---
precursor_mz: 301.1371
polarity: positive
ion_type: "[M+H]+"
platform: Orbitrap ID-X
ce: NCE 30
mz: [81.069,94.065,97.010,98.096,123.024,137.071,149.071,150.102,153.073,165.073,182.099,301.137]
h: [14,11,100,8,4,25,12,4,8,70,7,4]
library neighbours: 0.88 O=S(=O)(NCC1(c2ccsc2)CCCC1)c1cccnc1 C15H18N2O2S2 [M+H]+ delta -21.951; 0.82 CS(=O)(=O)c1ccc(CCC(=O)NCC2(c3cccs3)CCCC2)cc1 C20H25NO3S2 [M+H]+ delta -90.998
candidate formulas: C17H20N2OS (+0.6 ppm), C16H22ClFO2 (+2.0 ppm), C15H22FO3P (+2.5 ppm), C9H24N4O3S2 (+2.8 ppm), C8H21ClN6O4 (-4.9 ppm); 18 CHNOPSFCl formulas within 5 ppm
formula: C17H20N2OS
fragments: 165.073 C10H13S+; 149.071 C8H9N2O+; 137.071 C7H9N2O+; 97.010 C5H5S+; 81.069 C6H9+
smiles: O=C(NCC1(c2cccs2)CCCC1)Nc1ccccc1
